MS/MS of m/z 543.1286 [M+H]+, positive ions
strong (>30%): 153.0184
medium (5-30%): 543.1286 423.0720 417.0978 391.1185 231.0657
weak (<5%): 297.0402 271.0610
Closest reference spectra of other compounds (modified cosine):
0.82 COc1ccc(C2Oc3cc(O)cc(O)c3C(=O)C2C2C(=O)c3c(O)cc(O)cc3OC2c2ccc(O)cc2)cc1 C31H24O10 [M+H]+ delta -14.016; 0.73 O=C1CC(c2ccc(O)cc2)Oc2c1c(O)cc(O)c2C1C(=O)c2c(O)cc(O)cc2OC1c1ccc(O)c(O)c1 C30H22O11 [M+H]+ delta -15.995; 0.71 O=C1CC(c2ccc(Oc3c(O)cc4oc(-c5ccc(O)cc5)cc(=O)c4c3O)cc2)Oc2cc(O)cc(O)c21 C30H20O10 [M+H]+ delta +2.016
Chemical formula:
C30H22O10
Major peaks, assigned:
423.0720 C22H15O9+; 417.0978 C24H17O7+; 391.1185 C23H19O6+; 231.0657 C13H11O4+; 153.0184 C7H5O4+
From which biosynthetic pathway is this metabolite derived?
Shikimates and Phenylpropanoids; Flavonoids
What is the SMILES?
c1cc(C2CC(=O)c3c(O)cc(O)c(C4C(=O)c5c(O)cc(O)cc5OC4c4ccc(O)cc4)c3O2)ccc1O
Which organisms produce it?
Garcinia multiflora, Garcinia kola and others
MS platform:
Orbitrap ID-X
Which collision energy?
NCE 15
